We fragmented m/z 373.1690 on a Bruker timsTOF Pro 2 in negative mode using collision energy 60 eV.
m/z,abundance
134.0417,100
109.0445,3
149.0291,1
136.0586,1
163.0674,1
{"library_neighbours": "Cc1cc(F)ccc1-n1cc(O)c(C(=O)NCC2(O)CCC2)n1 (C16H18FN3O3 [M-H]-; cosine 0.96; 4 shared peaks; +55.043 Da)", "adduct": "[M-H]-", "neutral_mass": "374.1754", "formula": "C19H23FN4O3", "smiles": "CC(=O)N1CCC(CNC(=O)c2nn(-c3ccc(F)cc3C)cc2O)CC1", "name": "N-[(1-acetylpiperidin-4-yl)methyl]-1-(4-fluoro-2-methylphenyl)-4-hydroxy-1H-pyrazole-3-carboxamide"}
